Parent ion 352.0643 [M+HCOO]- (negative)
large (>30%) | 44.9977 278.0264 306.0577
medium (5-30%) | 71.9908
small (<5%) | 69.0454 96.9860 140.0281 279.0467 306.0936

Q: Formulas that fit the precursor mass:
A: C13H14ClN5S (+0.8 ppm), C9H19ClFNO5S (+1.5 ppm), C9H12F2N5O3P (+4.9 ppm); 29 CHNOPSFCl formulas within 5 ppm
Q: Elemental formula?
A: C13H14ClN5S
Q: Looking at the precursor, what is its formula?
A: C14H15ClN5O2S-
Q: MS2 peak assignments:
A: 306.0577 C13H13ClN5S-, 279.0467 C12H12ClN4S-, 278.0264 C11H9ClN5S-, 71.9908 C2H2NS-
Q: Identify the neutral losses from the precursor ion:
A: CH2O2 (formic acid from the adduct) to 306.0577
Q: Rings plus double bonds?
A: 9
Q: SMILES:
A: CCn1c(CNc2ccc(Cl)cc2)nnc1SCC#N
Q: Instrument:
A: Orbitrap ID-X
Q: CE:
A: NCE 20
